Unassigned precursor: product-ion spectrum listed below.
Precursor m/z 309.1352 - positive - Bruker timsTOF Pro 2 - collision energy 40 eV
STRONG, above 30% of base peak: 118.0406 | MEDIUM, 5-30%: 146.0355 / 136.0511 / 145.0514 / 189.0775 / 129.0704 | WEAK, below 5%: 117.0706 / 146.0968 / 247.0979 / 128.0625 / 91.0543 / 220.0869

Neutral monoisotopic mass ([M+H]+): 309.1352 - 1.0073 = 308.1279 Da
Candidates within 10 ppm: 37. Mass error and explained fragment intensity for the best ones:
C14H17FN4O3 -1.8 ppm, 99%
C17H16N4O2 +1.9 ppm, 100%
C12H17ClN8 +4.7 ppm, 97%
C10H13FN10O +6.9 ppm, 100%
C14H20N4O2S -9.0 ppm, 97%
Candidate C17H16N4O2 preferred (+1.9 ppm, RDBE 12); candidates such as C10H13FN10O achieve the same coverage only with more heteroatom kinds.
Explaining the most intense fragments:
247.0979 C15H11N4+, loss of C2H6O2
189.0775 C9H9N4O+, loss of C8H8O
146.0968 C10H12N+, loss of C7H5N3O2
146.0355 C7H4N3O+, loss of C10H13NO
145.0514 C7H5N4+, loss of C10H12O2
129.0704 C10H9+, loss of C7H8N4O2
118.0406 C6H4N3+, loss of C11H13NO2
117.0706 C9H9+, loss of C8H8N4O2
Pretty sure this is O=C(c1ccc2nc[nH]c2n1)N1CCOC(c2ccccc2)C1 - formula checks out as C17H16N4O2.
